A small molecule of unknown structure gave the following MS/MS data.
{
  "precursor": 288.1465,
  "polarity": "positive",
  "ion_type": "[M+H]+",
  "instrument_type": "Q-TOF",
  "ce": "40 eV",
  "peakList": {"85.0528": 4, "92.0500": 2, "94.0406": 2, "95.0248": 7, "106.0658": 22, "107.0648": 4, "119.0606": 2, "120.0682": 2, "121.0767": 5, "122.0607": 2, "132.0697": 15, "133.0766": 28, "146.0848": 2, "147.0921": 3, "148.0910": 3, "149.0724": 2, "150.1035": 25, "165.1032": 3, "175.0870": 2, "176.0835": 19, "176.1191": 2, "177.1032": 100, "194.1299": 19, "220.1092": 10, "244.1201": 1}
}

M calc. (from [M+H]+): 288.1465 - 1.0073 = 287.1392 Da
19 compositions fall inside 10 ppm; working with C14H17N5O2 (+3.5 ppm; RDBE 9).
Interpreting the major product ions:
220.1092 C11H14N3O2+, loss of C3H4N2
194.1299 C10H16N3O+, loss of C4H2N2O
177.1032 C10H13N2O+, loss of C4H5N3O
176.0835 C9H10N3O+, loss of C5H8N2O
150.1035 C8H12N3+, loss of C6H6N2O2
133.0766 C8H9N2+, loss of C6H9N3O2
132.0697 C8H8N2+, loss of C6H10N3O2
Portions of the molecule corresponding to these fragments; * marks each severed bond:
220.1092 *C(=O)NCc1ccc(N2CCOCC2)nc1
194.1299 *NCc1ccc(N2CCOCC2)nc1
177.1032 *Cc1ccc(N2CCOCC2)nc1
Spectrum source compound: O=C(NCc1ccc(N2CCOCC2)nc1)c1cc[nH]n1, C14H17N5O2.
